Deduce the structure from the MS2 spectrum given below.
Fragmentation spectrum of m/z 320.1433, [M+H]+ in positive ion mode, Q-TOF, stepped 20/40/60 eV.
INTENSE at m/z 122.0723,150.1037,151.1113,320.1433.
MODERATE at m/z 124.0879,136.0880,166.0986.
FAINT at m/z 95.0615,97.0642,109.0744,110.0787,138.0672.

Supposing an [M+H]+ ion, M works out to 320.1433 - 1.0073 = 319.1360 Da.
Mass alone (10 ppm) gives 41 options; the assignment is C16H21N3O2S, error +1.8 ppm, RDBE 8.
MS2 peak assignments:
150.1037 C8H12N3+, loss of C8H10O2S
136.0880 C7H10N3+, loss of C9H12O2S
124.0879 C6H10N3+, loss of C10H12O2S
122.0723 C6H8N3+, loss of C10H14O2S
Confirmed: c1c(S(=O)(=O)Cc2nnc(C3CCC3)n2C)ccc(C)c1C (C16H21N3O2S).
